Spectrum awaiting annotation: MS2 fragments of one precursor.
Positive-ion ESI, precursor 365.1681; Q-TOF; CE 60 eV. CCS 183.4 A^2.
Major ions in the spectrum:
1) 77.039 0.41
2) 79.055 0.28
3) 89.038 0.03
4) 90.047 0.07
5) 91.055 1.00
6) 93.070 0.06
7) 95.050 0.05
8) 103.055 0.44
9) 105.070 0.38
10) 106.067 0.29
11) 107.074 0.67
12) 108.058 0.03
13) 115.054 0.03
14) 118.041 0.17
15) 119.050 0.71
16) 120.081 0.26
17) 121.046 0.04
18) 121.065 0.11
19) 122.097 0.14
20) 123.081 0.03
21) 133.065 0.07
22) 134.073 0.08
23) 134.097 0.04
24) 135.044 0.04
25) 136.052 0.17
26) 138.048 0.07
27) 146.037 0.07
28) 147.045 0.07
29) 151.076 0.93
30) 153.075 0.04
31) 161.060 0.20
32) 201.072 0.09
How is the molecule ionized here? [M+H]+
Ion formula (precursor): C19H23F2N2O3+
The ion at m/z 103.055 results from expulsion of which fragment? C11H16F2N2O3
Which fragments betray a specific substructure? 91.055 = benzyl/tropylium, 77.039 = phenyl
Determine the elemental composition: C19H22F2N2O3
What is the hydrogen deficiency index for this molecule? 9
Substructure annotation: methoxy; urea; benzene ring
Give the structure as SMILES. COc1cc(CCNC(=O)Nc2ccc(C)cc2C)ccc1OC(F)F
Identify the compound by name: 3-{2-[4-(difluoromethoxy)-3-methoxyphenyl]ethyl}-1-(2,4-dimethylphenyl)urea
